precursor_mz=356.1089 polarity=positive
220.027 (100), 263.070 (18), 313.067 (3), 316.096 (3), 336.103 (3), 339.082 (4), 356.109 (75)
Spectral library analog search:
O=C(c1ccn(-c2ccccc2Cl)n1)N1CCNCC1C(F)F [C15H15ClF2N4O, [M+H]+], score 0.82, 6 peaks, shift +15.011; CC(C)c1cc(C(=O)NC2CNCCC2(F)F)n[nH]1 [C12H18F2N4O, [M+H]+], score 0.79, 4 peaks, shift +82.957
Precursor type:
[M+H]+
Candidate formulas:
C15H16ClF2N5O (+1.3 ppm), C14H16F2N5O2P (+1.8 ppm), C15H18FN3O4S (+4.0 ppm); 91 CHNOPSFCl formulas within 10 ppm
Anyone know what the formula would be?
C15H16ClF2N5O
Observed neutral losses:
H3N (ammonia) to 339.082
SMILES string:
Cc1nn(-c2cccc(Cl)c2)nc1C(=O)N1CCNCC1C(F)F
Q: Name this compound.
1-[2-(3-chlorophenyl)-5-methyl-2H-1,2,3-triazole-4-carbonyl]-2-(difluoromethyl)piperazine
Instrument:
Bruker timsTOF Pro 2
Which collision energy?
20 eV
CCS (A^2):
189.0
